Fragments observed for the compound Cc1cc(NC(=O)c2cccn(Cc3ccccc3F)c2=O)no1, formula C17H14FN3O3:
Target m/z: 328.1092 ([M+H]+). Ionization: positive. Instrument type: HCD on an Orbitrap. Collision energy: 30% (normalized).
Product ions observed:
248.072 999
109.045 422 C7H6F+
230.061 197 C13H9FNO2+
